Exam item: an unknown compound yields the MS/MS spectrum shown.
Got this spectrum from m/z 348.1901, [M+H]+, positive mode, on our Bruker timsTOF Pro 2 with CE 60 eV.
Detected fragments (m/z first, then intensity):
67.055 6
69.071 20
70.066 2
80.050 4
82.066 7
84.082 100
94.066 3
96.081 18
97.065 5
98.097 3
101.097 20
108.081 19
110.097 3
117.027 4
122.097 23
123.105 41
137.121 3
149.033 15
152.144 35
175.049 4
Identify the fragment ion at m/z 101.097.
C6H13O+
The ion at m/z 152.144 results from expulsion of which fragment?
C6H7F3N2O2
Formula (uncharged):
C16H24F3N3O2
Equivalents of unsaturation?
5
Candidate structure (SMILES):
O=C(C(OC)C(C)CC)N1CCCC(n2ccc(C(F)(F)F)n2)C1
